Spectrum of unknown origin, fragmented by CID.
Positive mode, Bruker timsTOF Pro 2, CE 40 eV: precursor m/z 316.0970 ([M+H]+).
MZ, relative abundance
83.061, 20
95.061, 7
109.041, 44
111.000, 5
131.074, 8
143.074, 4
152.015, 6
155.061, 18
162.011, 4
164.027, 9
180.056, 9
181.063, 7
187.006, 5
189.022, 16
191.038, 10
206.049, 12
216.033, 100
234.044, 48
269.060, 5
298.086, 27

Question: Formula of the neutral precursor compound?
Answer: C15H14ClN5O
Question: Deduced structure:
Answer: Cc1cn(-c2ccc(Cl)cc2)nc1NC(=O)c1ccnn1C
